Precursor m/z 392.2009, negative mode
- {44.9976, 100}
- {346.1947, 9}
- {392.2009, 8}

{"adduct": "[M+HCOO]-", "formula": "C19H29N3OS", "fragments": "346.1947 C19H28N3OS-", "smiles": "Cc1ccc(NC(=O)NCC2CCN(C3CCSC3)CC2)cc1C", "instrument": "Orbitrap ID-X", "collision_energy": "NCE 15%"}
